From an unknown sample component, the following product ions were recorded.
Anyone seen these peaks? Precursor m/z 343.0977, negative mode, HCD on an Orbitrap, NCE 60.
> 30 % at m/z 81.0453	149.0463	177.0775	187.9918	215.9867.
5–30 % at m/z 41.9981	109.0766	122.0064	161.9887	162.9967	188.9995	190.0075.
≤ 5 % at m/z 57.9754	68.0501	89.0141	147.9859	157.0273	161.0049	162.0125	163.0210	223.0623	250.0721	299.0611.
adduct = [M-H]-
formula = C15H16N6O2S
smiles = CCn1nc(C)cc1C(=O)Nc1nc(-c2c[nH]c(C(N)=O)c2)cs1
